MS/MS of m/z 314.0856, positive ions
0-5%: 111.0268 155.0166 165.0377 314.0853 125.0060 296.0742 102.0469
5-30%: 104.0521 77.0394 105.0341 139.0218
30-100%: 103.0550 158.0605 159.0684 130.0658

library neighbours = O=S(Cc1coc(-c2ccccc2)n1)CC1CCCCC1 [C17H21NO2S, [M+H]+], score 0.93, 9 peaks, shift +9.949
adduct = [M+H]+
candidate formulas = C17H15NO3S (+3.4 ppm), C12H22Cl2NO2P (+5.8 ppm), C11H18Cl2FN3O2 (+7.4 ppm); 48 CHNOPSFCl formulas within 10 ppm
formula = C17H15NO3S
diagnostic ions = 77.0394 = phenyl
groups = methoxy, benzene ring
name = 4-[(2-methoxybenzenesulfinyl)methyl]-2-phenyl-1,3-oxazole
smiles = COc1ccccc1S(=O)Cc1coc(-c2ccccc2)n1
instrument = Bruker timsTOF Pro 2
collision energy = 20/40/60 eV combined
